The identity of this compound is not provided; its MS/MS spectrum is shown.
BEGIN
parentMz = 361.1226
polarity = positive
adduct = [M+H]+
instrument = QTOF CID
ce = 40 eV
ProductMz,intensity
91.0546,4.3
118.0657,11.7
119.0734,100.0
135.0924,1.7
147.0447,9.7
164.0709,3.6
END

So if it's [M+H]+, the molecule itself is 361.1226 - 1.0073 = 360.1153 Da.
Entry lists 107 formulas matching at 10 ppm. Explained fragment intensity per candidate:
C11H20N8O2S2 +0.7 ppm, 100%
C13H15F3N6O3 -1.2 ppm, 100%
C18H20N2O4S +2.6 ppm, 100%
Candidates C18H20N2O4S and C11H20N8O2S2 share identical fragment coverage; final call C18H20N2O4S (+2.6 ppm, RDBE 10).
Diagnostic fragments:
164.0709 C9H10NO2+, loss of C9H11NO2S
147.0447 C9H7O2+, loss of C9H14N2O2S
119.0734 C8H9N+, loss of C10H12NO4S
118.0657 C8H8N+, loss of C10H13NO4S
91.0546 C7H7+, loss of C11H14N2O4S; benzyl/tropylium
Putative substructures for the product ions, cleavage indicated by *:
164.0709 *NC(=O)c1ccc2c(c1)COC2
147.0447 *C(=O)c1ccc2c(c1)COC2
Matched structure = N-[1-(2-methanesulfonamidophenyl)ethyl]-1,3-dihydro-2-benzofuran-5-carboxamide, C18H20N2O4S, CC(NC(=O)c1ccc2c(c1)COC2)c1ccccc1NS(C)(=O)=O
